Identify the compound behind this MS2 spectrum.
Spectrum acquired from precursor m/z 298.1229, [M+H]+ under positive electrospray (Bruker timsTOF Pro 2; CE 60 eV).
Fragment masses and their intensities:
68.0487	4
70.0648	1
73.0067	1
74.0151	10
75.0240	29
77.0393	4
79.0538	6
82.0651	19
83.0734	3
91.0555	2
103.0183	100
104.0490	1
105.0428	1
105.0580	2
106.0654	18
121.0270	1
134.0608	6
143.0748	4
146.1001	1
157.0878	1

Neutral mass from [M+H]+: 298.1229 - 1.0073 = 297.1156 Da.
Accurate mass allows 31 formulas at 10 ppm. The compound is C13H19N3O3S (+3.1 ppm, 6 rings plus double bonds).
Peak-by-peak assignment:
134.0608 C8H8NO+, loss of C5H12N2O2S
106.0654 C7H8N+, loss of C6H12N2O3S
103.0183 C7H3O+, loss of C6H17N3O2S
82.0651 C5H8N+, loss of C8H12N2O3S
79.0538 C6H7+, loss of C7H13N3O3S
77.0393 C6H5+, loss of C7H15N3O3S; phenyl
75.0240 C6H3+, loss of C7H17N3O3S
74.0151 C6H2+, loss of C7H18N3O3S
68.0487 C4H6N+, loss of C9H14N2O3S
Structural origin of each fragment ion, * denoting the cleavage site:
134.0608 *c1ccc(C(=O)NC)cc1
103.0183 *C(=O)c1ccc(*)cc1
82.0651 *CC1CCN(*)C1
79.0538 *c1ccc(*)cc1
Formula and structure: C13H19N3O3S; N(C)C(=O)c1ccc(S(=O)(=O)N2CCC(CN)C2)cc1
